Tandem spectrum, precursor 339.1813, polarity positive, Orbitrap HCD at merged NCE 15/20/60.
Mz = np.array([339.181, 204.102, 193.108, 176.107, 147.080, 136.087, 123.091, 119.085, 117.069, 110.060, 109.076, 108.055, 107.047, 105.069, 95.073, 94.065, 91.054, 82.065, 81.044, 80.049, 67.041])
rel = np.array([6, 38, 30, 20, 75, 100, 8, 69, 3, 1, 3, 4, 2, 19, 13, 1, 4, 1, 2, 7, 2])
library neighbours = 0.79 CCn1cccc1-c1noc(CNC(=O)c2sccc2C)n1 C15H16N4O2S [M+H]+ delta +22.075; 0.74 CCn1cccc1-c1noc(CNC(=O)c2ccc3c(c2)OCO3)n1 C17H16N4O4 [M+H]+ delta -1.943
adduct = [M+H]+
candidate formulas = C9H20F2N10O2 (+0.4 ppm), C19H22N4O2 (-0.7 ppm), C16H26ClF3N2 (+1.1 ppm), C13H28Cl2N6 (-3.6 ppm), C16H28F2O3S (+3.8 ppm); 19 CHNOPSFCl formulas within 5 ppm
formula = C19H22N4O2
precursor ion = C19H23N4O2+
fragments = 147.080 C10H11O+, 136.087 C7H10N3+, 119.085 C9H11+
diagnostic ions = 91.054 = benzyl/tropylium
groups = amide, benzene ring
smiles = n1(CC)cccc1-c1noc(CNC(=O)CCc2cccc(C)c2)n1
